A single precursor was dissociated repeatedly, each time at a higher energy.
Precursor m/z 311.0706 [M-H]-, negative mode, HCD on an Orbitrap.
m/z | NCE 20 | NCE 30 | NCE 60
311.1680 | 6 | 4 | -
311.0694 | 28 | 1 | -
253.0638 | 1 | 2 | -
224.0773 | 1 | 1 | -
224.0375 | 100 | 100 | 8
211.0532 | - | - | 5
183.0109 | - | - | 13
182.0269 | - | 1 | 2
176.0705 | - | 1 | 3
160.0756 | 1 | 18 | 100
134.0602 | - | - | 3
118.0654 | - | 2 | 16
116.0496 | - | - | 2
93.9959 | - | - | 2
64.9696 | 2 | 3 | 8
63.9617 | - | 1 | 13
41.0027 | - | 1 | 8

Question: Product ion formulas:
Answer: 160.0756 C10H10NO-; 118.0654 C8H8N-; 63.9617 O2S-
Question: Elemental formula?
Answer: C13H16N2O5S
Question: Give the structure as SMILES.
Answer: CC(=O)N1CCc2ccc(S(=O)(=O)N(C)CC(=O)O)cc21
